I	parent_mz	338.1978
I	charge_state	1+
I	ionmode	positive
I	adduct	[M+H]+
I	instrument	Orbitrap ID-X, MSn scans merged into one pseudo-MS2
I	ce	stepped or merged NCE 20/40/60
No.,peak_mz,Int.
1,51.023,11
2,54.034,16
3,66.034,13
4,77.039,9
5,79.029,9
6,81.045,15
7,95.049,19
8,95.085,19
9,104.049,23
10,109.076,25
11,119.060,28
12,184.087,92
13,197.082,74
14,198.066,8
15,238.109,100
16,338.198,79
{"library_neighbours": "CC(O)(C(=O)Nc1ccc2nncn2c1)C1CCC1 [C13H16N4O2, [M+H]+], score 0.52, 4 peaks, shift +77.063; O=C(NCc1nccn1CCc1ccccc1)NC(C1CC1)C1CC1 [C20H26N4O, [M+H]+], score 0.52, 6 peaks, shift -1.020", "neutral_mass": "337.1903", "candidate_formulas": "C19H23N5O (+0.8 ppm), C19H31NS2 (+2.2 ppm), C16H24FN5O2 (-2.6 ppm), C17H28N3O2P (-4.1 ppm); 12 CHNOPSFCl formulas within 5 ppm", "formula": "C19H23N5O", "precursor_ion": "C19H24N5O+", "smiles": "CN(CC1CCCCC1O)c1ccc2nnc(-c3ccccc3)n2n1"}
